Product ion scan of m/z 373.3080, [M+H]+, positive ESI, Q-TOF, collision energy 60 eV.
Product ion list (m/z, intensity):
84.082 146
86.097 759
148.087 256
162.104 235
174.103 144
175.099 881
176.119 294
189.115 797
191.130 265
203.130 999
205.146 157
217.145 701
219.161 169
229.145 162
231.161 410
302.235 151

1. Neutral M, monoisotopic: 372.3001
2. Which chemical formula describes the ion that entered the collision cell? C21H37N6+
3. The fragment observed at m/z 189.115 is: C10H13N4+
4. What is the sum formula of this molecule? C21H36N6
5. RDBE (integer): 7
6. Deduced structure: C1CN(CC)CCCN1c1nc(C2CC2)cc(N2CCCN(CC)CC2)n1
